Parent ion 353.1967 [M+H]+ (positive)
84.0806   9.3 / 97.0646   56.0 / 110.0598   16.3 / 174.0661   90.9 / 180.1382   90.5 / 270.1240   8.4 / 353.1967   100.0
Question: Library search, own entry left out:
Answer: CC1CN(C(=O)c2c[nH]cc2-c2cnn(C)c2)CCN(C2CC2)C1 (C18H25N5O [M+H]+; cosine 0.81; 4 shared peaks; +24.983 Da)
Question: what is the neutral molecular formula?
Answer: C20H24N4O2
Question: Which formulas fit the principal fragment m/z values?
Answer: 180.1382 C11H18NO+, 174.0661 C9H8N3O+, 110.0598 C6H8NO+, 97.0646 C6H9O+, 84.0806 C5H10N+
Question: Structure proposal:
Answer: CC1(C)CC1C(=O)N1CCC(Oc2ncc(-c3ccncc3)cn2)CC1
Question: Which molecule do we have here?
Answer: 2-{[1-(2,2-dimethylcyclopropanecarbonyl)piperidin-4-yl]oxy}-5-(pyridin-4-yl)pyrimidine
Question: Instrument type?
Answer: Orbitrap ID-X
Question: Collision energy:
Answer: NCE 20%
